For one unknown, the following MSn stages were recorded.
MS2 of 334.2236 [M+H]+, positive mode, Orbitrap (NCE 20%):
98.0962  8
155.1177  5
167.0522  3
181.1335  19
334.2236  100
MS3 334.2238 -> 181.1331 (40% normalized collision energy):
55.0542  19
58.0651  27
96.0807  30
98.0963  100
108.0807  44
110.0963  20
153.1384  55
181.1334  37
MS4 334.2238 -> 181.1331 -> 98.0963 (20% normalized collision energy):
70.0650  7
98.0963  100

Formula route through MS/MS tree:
C17H28N5O2+ -(C7H11N3O)-> C10H17N2O+ -(C4H5NO)-> C6H12N+
FORMULA: C17H27N5O2
SMILES: CCN1CCCC(N2CC(NC(=O)Cc3cc(C)nn3C)C2)C1=O
